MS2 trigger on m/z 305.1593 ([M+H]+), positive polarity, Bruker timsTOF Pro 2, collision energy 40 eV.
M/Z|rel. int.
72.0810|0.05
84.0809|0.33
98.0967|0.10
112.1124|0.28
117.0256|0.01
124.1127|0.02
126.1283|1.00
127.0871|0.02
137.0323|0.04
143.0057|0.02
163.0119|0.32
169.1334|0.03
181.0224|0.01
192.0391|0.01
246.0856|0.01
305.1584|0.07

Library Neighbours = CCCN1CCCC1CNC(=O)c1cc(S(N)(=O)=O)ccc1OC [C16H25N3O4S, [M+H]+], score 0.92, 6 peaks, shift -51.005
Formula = C13H19F3N4O
Fragments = 163.0119 C5H2F3N2O+, 126.1283 C8H16N+, 112.1124 C7H14N+, 98.0967 C6H12N+, 84.0809 C5H10N+
Smiles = CCCN1CCCC1CNC(=O)c1nc[nH]c1C(F)(F)F
